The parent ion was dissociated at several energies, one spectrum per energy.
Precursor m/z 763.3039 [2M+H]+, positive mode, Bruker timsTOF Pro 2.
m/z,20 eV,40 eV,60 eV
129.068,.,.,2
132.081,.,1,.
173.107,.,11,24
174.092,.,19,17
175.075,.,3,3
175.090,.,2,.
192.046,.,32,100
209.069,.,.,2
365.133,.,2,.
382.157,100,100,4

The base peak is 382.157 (C21H21FN3O3+) when the collision energy is low and 192.046 (C10H7FNO2+) when it is high.
1. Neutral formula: C21H20FN3O3
2. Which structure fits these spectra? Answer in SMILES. O=C1CCc2cc(C(=O)NC3CCC(=O)NC3c3ccccc3)c(F)cc2N1
